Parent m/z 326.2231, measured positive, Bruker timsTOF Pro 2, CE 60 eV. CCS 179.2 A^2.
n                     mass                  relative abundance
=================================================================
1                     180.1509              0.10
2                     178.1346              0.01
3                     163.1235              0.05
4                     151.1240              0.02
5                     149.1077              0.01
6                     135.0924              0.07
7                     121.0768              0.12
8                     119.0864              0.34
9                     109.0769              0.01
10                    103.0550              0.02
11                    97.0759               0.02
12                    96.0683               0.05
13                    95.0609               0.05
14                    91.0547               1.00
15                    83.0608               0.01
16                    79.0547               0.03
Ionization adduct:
[M+H]+
Formulas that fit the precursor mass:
C20H27N3O (+1.3 ppm), C14H29F2N3O3 (-5.8 ppm), C14H32ClN3O3 (+8.0 ppm); 16 CHNOPSFCl formulas within 10 ppm
Empirical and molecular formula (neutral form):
C20H27N3O
Exercise: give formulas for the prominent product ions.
180.1509 C10H18N3+, 163.1235 C10H15N2+, 135.0924 C8H11N2+, 121.0768 C7H9N2+, 119.0864 C9H11+, 96.0683 C5H8N2+, 95.0609 C5H7N2+, 79.0547 C6H7+
SMILES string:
Cn1ccnc1CC1CCCN(C(=O)C(C)(C)c2ccccc2)C1
